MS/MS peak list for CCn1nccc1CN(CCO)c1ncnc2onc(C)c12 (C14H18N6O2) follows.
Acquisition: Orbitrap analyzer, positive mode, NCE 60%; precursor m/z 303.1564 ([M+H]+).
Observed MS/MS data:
s, >30%: [81.044 [C4H5N2+]; 109.076 [C6H9N2+]]
m, 5-30%: [97.076 [C5H9N2+]; 99.055]
w, <5%: [54.034 [C3H4N+]; 69.044 [C3H5N2+]; 82.052 [C4H6N2+]; 83.060 [C4H7N2+]]
